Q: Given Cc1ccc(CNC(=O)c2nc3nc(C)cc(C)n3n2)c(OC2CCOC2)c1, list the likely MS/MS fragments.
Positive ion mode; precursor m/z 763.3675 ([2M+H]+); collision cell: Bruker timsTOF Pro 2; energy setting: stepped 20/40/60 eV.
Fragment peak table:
0-5%: 163.113 [C11H15O+],192.089 [C8H10N5O+]. 5-30%: 123.081 [C8H11O+],135.081 [C9H11O+],145.101 [C11H13+],147.081 [C10H11O+],204.089 [C9H10N5O+]. 30-100%: 173.097 [C12H13O+],191.107 [C12H15O2+],382.187 [C20H24N5O3+].
